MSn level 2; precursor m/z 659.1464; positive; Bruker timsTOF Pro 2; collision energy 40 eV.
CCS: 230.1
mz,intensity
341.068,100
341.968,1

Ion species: [2M+Na]+
Monoisotopic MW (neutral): 318.0787
What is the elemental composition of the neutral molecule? C14H14N4O3S
What's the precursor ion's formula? C28H28N8NaO6S2+
